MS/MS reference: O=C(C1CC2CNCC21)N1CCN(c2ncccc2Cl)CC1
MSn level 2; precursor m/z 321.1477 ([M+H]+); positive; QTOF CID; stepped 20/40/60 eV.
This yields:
peak_mz=67.0551; intensity=9 / peak_mz=77.0386; intensity=16 / peak_mz=79.0537; intensity=15 / peak_mz=80.0489; intensity=19 / peak_mz=81.0568; intensity=18 /
peak_mz=96.0808; intensity=55 / peak_mz=124.0761; intensity=54 / peak_mz=155.0382; intensity=68 / peak_mz=198.0799; intensity=100 / peak_mz=321.1474; intensity=82
CCS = 183.7
